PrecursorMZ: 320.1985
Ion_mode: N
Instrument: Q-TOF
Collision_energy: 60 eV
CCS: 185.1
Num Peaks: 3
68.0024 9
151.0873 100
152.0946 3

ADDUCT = [M-H]-
NEUTRAL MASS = 321.2052
FORMULA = C17H27N3O3
FRAGMENTS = 151.0873 C8H11N2O-, 68.0024 C2N2O-
GROUPS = carboxylic acid, tertiary amine, piperidine
SMILES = CC1CC(C(=O)O)CC(C)N1Cc1noc(C2CCCCC2)n1
